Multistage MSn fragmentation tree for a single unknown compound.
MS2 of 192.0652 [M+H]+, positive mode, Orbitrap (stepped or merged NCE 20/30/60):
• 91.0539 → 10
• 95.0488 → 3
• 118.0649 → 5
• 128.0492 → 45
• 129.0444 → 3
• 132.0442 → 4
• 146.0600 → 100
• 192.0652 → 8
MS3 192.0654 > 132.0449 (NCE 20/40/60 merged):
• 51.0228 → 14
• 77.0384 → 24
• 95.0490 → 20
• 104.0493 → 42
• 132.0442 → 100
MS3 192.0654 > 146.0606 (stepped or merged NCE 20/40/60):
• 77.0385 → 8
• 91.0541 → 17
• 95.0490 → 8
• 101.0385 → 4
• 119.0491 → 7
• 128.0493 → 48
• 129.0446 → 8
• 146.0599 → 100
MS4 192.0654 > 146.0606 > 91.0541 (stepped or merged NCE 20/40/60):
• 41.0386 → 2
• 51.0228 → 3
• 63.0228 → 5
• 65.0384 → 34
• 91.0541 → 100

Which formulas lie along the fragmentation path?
C10H10NO3+ -(C2H4O2)-> C8H6NO+
C10H10NO3+ -(CH2O2)-> C9H8NO+ -(C2HNO)-> C7H7+
{"formula": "C10H9NO3", "class": "Organoheterocyclic compounds / Quinolines and derivatives", "smiles": "O=C1CC(C(=O)O)c2ccccc2N1"}
